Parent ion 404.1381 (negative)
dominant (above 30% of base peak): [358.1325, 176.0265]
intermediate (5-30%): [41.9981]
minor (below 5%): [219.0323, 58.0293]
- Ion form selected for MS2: [M+HCOO]-
- Proposed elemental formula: C19H22ClN3O2
- Which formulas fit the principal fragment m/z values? 358.1325 C19H21ClN3O2-, 176.0265 C10H7ClN-, 41.9981 CNO-
- Write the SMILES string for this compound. CC(=O)NC1CCC(NC(=O)c2cc(-c3ccc(Cl)cc3)c[nH]2)CC1
- MS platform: Orbitrap ID-X
- Energy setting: NCE 15/20/60 merged
